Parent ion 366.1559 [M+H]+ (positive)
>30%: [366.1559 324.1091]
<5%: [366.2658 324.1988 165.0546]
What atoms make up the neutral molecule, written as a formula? C19H19N5O3
Elucidated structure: COc1cc(OC)cc(-c2nc(-c3ccc4nnn(C(C)C)c4c3)no2)c1
Annotated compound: 6-[5-(3,5-DIMETHOXYPHENYL)-1,2,4-OXADIAZOL-3-YL]-1-(PROPAN-2-YL)-1H-1,2,3-BENZOTRIAZOLE
Instrument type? Orbitrap ID-X
CE: 20% (normalized)
